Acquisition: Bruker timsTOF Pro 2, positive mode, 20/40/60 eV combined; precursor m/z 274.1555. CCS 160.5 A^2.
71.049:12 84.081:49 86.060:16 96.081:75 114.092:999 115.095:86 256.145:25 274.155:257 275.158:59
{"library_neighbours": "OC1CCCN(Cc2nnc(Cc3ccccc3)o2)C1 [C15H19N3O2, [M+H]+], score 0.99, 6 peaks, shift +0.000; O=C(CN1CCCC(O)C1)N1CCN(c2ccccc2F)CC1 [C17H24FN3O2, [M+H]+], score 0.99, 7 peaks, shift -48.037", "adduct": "[M+H]+", "candidate_formulas": "C15H19N3O2 (+1.8 ppm), C14H24ClNO2 (-4.9 ppm), C10H20ClN7 (+5.0 ppm), C9H21F2N3O4 (-6.5 ppm), C8H16FN9O (+7.5 ppm); 12 CHNOPSFCl formulas within 10 ppm", "formula": "C15H19N3O2", "fragments": "114.092 C6H12NO+; 96.081 C6H10N+; 84.081 C5H10N+", "diagnostic_ions": "84.081 = tetrahydropyridinium (piperidine type)", "smiles": "C(CN1CCCC(O)C1)C(=O)Nc1ccccc1C#N", "name": "N-(2-cyanophenyl)-3-(3-hydroxypiperidin-1-yl)propanamide"}
